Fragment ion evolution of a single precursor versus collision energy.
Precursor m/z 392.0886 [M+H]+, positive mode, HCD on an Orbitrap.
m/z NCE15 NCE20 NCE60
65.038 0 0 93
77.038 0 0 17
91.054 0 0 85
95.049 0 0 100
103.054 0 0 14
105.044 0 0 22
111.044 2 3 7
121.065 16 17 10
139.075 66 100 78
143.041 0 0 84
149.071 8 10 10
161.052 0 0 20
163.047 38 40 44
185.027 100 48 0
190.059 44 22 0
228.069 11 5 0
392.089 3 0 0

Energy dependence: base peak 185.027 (C8H9O3S+) at low CE -> 95.049 (C6H7O+) at high CE.
Which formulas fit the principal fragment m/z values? 228.069 C10H14NO3S+, 190.059 C7H7F3N3+, 185.027 C8H9O3S+, 163.047 C6H6F3N2+, 143.041 C6H5F2N2+, 121.065 C8H9O+, 105.044 C6H5N2+, 103.054 C8H7+. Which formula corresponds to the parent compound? C15H16F3N3O4S. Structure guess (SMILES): n1(C(C)C(=O)NS(=O)(=O)c2cccc(OCC)c2)ccc(C(F)(F)F)n1.
